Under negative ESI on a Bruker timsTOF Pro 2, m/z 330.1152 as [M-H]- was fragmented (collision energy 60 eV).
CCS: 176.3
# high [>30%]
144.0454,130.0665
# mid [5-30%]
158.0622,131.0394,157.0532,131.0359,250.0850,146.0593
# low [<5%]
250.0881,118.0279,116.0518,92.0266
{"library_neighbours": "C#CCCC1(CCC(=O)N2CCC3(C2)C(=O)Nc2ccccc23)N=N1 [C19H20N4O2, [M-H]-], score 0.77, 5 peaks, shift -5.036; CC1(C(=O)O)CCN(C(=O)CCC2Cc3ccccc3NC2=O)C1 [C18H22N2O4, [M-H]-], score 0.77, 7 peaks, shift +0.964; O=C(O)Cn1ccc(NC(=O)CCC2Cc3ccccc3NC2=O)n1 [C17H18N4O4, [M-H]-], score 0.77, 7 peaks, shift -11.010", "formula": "C18H18FNO4", "smiles": "COc1cc(CNC(=O)C(C)c2ccccc2F)ccc1C(=O)O"}
